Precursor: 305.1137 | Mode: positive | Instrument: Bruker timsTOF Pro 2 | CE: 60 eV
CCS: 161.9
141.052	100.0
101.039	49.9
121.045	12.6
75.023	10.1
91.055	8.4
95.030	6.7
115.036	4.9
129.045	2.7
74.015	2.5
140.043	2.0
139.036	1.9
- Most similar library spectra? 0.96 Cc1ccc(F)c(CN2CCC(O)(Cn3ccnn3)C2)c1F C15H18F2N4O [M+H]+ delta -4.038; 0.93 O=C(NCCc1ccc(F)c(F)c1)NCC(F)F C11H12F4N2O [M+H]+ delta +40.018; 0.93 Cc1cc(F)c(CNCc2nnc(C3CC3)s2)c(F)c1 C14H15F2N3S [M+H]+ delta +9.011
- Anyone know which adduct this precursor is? [M+H]+
- Neutral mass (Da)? 304.1057
- So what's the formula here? C13H18F2N2O2S
- Functional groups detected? tertiary amine; sulfonamide; benzene ring; piperidine; aryl fluoride
- Compound: 1-[(2,6-difluoro-3-methylphenyl)methyl]piperidine-4-sulfonamide
- Structural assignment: c1cc(F)c(CN2CCC(S(N)(=O)=O)CC2)c(F)c1C
